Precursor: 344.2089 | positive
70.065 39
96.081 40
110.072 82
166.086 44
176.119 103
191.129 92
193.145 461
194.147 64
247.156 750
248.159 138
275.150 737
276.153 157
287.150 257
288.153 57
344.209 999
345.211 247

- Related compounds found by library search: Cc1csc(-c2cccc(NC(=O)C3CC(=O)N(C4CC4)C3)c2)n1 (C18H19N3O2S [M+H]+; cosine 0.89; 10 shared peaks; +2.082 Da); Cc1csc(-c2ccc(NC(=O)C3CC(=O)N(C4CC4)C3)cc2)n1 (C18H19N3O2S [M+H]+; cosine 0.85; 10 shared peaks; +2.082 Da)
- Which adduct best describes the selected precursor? [M+H]+
- So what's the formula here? C18H25N5O2
- Best-matching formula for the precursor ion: C18H26N5O2+
- Hydrogen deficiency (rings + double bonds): 9
- Structure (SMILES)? O=C(C1CC(=O)N(C2CC2)C1)N1CCC(c2nnc3n2CCC3)CC1
- Instrument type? Bruker timsTOF Pro 2
- Which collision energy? stepped 20/40/60 eV
- CCS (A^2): 173.2
